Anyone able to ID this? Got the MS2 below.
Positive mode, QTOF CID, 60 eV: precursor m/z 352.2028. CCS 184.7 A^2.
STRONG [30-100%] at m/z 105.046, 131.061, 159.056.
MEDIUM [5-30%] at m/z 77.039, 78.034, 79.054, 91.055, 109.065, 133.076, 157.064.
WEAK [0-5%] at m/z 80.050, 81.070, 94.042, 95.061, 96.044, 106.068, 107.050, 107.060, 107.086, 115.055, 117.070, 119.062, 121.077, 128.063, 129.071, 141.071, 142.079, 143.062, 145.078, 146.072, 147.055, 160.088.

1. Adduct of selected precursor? [M+H]+
2. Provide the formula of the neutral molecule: C21H25N3O2
3. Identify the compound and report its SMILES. c1ccn2c(=O)cc(CN3CCCCCC3c3ccc(CC)o3)nc2c1
